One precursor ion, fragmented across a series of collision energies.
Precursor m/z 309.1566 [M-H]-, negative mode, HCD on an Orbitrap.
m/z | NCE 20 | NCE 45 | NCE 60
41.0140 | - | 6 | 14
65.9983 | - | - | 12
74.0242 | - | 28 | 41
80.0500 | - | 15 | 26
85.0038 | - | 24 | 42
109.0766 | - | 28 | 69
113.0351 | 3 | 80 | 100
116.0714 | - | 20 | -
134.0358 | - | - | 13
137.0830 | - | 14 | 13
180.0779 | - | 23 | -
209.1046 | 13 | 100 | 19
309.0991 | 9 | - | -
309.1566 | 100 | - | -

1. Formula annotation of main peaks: 209.1046 C9H13N4O2-, 180.0779 C8H10N3O2-, 137.0830 C6H9N4-, 134.0358 C6H4N3O-, 116.0714 C5H10NO2-, 80.0500 C5H6N-, 74.0242 C2H4NO2-, 65.9983 C3NO-
2. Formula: C14H22N4O4
3. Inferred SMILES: C1(c2n[nH]nc2C(=O)OCC)CCCN1C(=O)COCCC
